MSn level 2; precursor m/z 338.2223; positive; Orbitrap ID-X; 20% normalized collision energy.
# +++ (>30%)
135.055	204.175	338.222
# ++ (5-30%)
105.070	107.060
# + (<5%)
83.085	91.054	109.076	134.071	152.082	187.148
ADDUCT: [M+H]+
FORMULA: C21H27N3O
PRECURSOR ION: C21H28N3O+
DIAGNOSTIC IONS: 91.054 = benzyl/tropylium
SMILES: O=C(NCC1(Cc2ccccc2)CCCCC1)C1CC1c1c[nH]cn1
